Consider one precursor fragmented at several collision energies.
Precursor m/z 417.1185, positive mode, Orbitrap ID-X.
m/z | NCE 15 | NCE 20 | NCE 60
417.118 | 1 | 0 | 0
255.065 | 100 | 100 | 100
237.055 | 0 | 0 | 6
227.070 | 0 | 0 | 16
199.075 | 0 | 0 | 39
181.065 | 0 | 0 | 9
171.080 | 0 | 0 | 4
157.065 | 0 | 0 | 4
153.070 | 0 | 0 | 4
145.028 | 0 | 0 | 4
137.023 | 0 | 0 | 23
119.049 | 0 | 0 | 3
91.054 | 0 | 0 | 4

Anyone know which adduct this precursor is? [M+H]+
Which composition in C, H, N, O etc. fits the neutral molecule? C21H20O9
Output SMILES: O=c1c(-c2ccc(O)cc2)coc2cc(OC3OC(CO)C(O)C(O)C3O)ccc12
Which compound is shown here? Daidzin
Organisms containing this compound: Glycine max, Pueraria montana and others
